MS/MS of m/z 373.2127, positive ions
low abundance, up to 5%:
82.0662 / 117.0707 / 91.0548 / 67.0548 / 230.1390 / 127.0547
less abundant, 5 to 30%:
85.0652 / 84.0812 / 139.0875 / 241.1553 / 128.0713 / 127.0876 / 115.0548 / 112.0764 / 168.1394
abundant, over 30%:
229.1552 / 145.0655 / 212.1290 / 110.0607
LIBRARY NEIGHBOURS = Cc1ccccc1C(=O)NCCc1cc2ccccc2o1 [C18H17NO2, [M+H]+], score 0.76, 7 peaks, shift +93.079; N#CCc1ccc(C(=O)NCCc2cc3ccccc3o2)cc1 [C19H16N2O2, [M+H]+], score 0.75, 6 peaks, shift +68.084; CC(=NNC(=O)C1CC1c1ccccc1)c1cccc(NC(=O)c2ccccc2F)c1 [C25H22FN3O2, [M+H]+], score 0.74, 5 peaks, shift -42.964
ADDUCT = [M+H]+
CANDIDATE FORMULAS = C21H28N2O4 (+1.4 ppm), C11H29FN8O3S (-3.5 ppm), C15H30F2N2O6 (-4.8 ppm), C14H33FN4O2S2 (+6.8 ppm), C18H29F5O2 (-9.0 ppm); 56 CHNOPSFCl formulas within 10 ppm
FORMULA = C21H28N2O4
SMILES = Cc1oc2ccccc2c1CNC(=O)N1CCC(OCC2CCCO2)CC1
INSTRUMENT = Bruker timsTOF Pro 2
COLLISION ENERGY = stepped 20/40/60 eV
CCS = 181.6
